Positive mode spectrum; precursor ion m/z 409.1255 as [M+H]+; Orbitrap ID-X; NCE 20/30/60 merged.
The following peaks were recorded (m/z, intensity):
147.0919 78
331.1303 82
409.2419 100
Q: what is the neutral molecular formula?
C19H24N2O4S2
Structural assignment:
CC(C)CS(=O)(=O)Nc1ccc2c(c1)CCCN2S(=O)(=O)c1ccccc1
